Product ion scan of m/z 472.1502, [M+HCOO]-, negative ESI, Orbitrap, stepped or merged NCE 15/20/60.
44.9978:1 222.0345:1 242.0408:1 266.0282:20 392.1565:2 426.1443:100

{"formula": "C18H23F6N3S", "fragments": "426.1443 C18H22F6N3S-", "smiles": "CN(C)C1CCCCC1NC(=S)NCc1cc(C(F)(F)F)cc(C(F)(F)F)c1", "name": "1-(3,5-Bis(trifluoromethyl)benzyl)-3-((1S,2S)-2-(dimethylamino)cyclohexyl)thiourea"}
